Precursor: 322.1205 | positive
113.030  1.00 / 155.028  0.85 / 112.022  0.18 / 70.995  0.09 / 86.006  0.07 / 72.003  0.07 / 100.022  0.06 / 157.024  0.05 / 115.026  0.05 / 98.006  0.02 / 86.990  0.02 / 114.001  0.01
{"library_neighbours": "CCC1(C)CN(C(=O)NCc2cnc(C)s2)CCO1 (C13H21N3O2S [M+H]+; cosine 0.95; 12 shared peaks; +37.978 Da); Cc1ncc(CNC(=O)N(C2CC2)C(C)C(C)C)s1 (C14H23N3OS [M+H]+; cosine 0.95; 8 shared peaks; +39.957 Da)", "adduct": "[M+H]+", "neutral_mass": "321.1123", "formula": "C13H18F3N3OS", "precursor_ion": "C13H19F3N3OS+", "smiles": "Cc1ncc(CNC(=O)N(CCC(F)(F)F)C2CCC2)s1", "instrument": "Bruker timsTOF Pro 2", "collision_energy": "60 eV", "ccs": "170.0"}
